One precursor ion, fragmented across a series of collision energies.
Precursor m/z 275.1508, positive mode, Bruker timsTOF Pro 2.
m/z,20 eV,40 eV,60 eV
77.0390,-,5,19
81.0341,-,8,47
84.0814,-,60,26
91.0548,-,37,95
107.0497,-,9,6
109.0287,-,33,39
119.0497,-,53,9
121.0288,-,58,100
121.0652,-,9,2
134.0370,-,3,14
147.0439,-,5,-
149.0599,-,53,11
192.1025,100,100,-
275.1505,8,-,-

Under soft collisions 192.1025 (C11H14NO2+) leads; under hard collisions 121.0288 (C7H5O2+) leads.
1. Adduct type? [M+H]+
2. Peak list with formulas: 192.1025 C11H14NO2+, 149.0599 C9H9O2+, 121.0288 C7H5O2+, 119.0497 C8H7O+, 109.0287 C6H5O2+, 91.0548 C7H7+, 84.0814 C5H10N+, 81.0341 C5H5O+
3. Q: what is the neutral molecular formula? C14H18N4O2
4. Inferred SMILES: CN(Cc1ncnn1C)CC1COc2ccccc2O1
